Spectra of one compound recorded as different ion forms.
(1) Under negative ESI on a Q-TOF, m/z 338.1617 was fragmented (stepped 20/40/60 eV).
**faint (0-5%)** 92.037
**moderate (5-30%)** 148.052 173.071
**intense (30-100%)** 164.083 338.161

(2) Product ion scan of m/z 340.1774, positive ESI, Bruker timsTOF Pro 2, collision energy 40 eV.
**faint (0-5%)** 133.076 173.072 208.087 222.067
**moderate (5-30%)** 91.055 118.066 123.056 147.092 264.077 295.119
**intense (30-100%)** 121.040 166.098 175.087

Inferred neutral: 339.1690 from 338.1617 as [M-H]-; 339.1701 from 340.1774 as [M+H]+
- What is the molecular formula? C18H21N5O2
- Major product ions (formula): from the [M+H]+ precursor, 295.119 C16H15N4O2+; 175.087 C10H11N2O+; 166.098 C8H12N3O+; 121.040 C6H5N2O+; 118.066 C8H8N+
- Structure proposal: CN(C)C(=O)c1ccc(NC2CC(=O)N(C)C2c2cccnc2)nc1
